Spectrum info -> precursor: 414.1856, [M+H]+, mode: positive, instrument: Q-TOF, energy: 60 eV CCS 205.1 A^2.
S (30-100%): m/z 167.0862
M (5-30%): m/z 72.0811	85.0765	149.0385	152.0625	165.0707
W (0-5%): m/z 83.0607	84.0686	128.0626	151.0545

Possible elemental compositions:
C27H24FNO2 (-1.9 ppm), C22H27N3O3S (+2.4 ppm), C18H31Cl2F2N3O (-7.0 ppm); 112 CHNOPSFCl formulas within 10 ppm
What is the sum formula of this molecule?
C22H27N3O3S
The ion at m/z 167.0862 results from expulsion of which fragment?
C9H17N3O3S
Which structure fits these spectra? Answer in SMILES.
O=C(Cc1ccc(-c2ccccc2)cc1)N1CCN(S(=O)(=O)N2CCCC2)CC1
Identified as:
2-{[1,1'-biphenyl]-4-yl}-1-[4-(pyrrolidine-1-sulfonyl)piperazin-1-yl]ethan-1-one
